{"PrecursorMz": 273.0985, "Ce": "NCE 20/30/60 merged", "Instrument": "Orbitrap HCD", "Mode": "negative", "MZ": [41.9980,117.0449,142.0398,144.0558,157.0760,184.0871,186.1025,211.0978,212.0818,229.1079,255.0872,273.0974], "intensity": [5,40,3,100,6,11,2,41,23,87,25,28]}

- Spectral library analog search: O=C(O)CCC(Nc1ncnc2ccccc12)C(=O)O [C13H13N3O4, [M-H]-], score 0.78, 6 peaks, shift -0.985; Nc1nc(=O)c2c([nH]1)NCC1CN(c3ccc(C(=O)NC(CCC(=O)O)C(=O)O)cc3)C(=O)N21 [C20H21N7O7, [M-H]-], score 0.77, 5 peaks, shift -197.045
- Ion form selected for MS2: [M-H]-
- What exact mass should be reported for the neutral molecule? 274.1066
- Formulas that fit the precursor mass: C8H15ClN8O (+0.2 ppm), C13H22O2S2 (-1.3 ppm), C11H16F2N4S (-2.2 ppm), C13H14N4O3 (-3.0 ppm); 13 CHNOPSFCl formulas within 5 ppm
- Composition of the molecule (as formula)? C13H14N4O3
- Which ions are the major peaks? 255.0872 C13H11N4O2-; 229.1079 C12H13N4O-; 212.0818 C12H10N3O-; 211.0978 C12H11N4-; 144.0558 C8H6N3-
- What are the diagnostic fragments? 41.9980 = cyanate
- Sum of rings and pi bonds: 9
- In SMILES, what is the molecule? O=C(N)CCC(Nc1ncnc2ccccc12)C(=O)O
